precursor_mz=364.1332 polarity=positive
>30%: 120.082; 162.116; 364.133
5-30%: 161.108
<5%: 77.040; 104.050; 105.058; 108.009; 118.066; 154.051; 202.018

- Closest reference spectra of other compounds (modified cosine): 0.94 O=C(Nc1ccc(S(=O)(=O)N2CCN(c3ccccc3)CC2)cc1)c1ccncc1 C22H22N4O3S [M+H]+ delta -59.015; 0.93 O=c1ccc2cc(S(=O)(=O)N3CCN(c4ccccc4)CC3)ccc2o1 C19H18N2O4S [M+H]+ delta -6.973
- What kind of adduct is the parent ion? [M+H]+
- Elemental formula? C17H21N3O4S
- For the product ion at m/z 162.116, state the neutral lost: C7H8NO4S
- Rings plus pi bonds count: 9
- List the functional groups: carboxylic acid; aniline nitrogen; sulfonamide; benzene ring; piperazine
- Translate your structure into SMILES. CCn1cc(S(=O)(=O)N2CCN(c3ccccc3)CC2)cc1C(=O)O
- Which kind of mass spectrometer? Bruker timsTOF Pro 2
- Energy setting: stepped 20/40/60 eV
- Collision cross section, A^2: 186.2
